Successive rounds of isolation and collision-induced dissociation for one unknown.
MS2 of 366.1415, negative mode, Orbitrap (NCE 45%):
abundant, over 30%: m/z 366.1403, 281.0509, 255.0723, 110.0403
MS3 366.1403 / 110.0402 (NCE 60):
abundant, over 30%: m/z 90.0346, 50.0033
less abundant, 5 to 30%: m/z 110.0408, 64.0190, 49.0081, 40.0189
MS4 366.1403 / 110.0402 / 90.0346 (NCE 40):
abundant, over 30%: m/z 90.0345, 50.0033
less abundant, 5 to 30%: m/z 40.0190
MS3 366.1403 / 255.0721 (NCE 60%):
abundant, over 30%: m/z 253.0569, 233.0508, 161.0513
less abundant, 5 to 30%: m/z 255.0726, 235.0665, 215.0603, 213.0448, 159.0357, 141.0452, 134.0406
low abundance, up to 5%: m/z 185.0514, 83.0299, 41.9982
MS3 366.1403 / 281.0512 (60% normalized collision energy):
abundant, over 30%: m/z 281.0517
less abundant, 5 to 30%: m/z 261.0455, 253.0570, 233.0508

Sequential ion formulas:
C21H18F2N3O-, minus C15H13FN2O gives C6H5FN-, minus FH gives C6H4N-
C21H18F2N3O-, minus C6H9NO gives C15H9F2N2-
Which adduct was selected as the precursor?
[M-H]-
Provide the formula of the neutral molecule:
C21H19F2N3O
Any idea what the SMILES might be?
O=C(c1cnc2ccc(F)cc2c1Nc1cccc(F)c1)N1CCCCC1
